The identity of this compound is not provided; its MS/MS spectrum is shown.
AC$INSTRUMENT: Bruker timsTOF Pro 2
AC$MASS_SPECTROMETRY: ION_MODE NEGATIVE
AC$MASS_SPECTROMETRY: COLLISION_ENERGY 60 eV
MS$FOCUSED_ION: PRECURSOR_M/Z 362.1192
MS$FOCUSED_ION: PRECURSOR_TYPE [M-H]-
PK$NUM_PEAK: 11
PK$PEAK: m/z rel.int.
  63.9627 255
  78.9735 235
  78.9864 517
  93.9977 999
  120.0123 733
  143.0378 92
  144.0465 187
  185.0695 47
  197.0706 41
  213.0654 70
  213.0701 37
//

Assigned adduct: [M-H]-. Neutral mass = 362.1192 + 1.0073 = 363.1265 Da.
Only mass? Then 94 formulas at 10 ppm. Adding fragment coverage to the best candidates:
C15H26NO5PS -1.3 ppm, 100%
C10H21N9O2S2 +1.4 ppm, 97%
C11H23F2N3O6S -3.0 ppm, 99%
C17H21N3O4S +3.3 ppm, 100%
Coverage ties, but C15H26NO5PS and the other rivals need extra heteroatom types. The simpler C17H21N3O4S is right (+3.3 ppm; RDBE 9).
Explained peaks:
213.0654 C12H9N2O2-, loss of C5H11NO2S
144.0465 C9H6NO-, loss of C8H14N2O3S
120.0123 C3H6NO2S-, loss of C14H14N2O2
93.9977 CH4NO2S-, loss of C16H16N2O2
78.9864 CH3O2S-, loss of C16H17N3O2
78.9735 HNO2S-, loss of C17H19N2O2
63.9627 O2S-, loss of C17H20N3O2
Q: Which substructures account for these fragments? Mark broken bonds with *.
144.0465 *Oc1ccc2nc(*)ccc2c1
93.9977 *NS(C)(=O)=O
78.9864 *S(C)(=O)=O
78.9735 *NS(*)(=O)=O
On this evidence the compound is N-[1-(6-methoxyquinoline-2-carbonyl)piperidin-4-yl]methanesulfonamide (C17H21N3O4S), SMILES COc1ccc2nc(C(=O)N3CCC(NS(C)(=O)=O)CC3)ccc2c1.
